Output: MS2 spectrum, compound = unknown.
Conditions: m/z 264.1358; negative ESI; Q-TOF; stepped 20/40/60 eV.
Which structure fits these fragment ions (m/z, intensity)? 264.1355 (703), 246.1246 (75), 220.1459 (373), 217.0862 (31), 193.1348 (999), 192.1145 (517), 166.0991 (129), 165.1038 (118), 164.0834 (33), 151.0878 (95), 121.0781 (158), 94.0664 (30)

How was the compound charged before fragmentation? [M-H]-. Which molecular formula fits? C13H19N3O3. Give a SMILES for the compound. CCN(C(=O)c1cnn(CC2CC2)c1)C(C)C(=O)O. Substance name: 2-{1-[1-(cyclopropylmethyl)-1H-pyrazol-4-yl]-N-ethylformamido}propanoic acid.
